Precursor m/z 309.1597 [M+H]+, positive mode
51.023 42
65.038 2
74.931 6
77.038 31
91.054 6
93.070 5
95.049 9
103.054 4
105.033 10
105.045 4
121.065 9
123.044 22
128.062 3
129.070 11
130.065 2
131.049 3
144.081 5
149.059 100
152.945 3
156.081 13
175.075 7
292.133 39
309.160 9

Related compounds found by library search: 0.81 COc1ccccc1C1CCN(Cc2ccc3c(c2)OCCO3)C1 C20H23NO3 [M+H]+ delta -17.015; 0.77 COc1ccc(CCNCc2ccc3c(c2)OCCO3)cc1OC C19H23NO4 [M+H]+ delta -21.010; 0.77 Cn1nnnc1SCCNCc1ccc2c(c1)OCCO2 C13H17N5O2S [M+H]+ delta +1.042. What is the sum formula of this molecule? C19H20N2O2. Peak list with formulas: 292.133 C19H18NO2+; 156.081 C11H10N+; 149.059 C9H9O2+; 129.070 C10H9+; 123.044 C7H7O2+; 121.065 C8H9O+; 105.033 C7H5O+; 77.038 C6H5+. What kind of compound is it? Tryptamines and derivatives. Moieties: secondary amine; benzene ring; indole. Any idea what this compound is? N-(2,3-dihydro-1,4-benzodioxin-6-ylmethyl)-2-(1H-indol-3-yl)ethanamine. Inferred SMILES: c1ccc2c(CCNCc3ccc4c(c3)OCCO4)c[nH]c2c1. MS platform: Orbitrap ID-X, MSn scans merged into one pseudo-MS2. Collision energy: merged NCE 15/20/40/60.
